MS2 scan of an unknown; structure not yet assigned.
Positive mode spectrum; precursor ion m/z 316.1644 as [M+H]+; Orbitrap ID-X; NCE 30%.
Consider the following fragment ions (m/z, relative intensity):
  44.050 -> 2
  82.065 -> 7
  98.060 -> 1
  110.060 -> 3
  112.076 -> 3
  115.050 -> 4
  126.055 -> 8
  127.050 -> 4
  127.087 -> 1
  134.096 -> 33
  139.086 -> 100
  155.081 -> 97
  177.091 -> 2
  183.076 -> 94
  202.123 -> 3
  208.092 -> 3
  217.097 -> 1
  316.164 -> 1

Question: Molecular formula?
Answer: C17H21N3O3
Question: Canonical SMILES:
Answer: CC1Cc2ccccc2N1C(=O)CCCN1C(=O)CN(C)C1=O
